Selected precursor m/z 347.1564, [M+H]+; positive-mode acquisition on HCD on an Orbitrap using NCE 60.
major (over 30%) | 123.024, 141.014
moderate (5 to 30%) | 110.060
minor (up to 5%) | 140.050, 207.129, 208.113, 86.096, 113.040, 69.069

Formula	C19H20F2N2O2
Groups	amide; benzene ring; aryl fluoride
Smiles	Fc1ccccc1C(=O)NCC(C)(C)CNC(=O)c1ccccc1F
Name	2-fluoro-N-{3-[(2-fluorobenzoyl)amino]-2,2-dimethylpropyl}benzamide
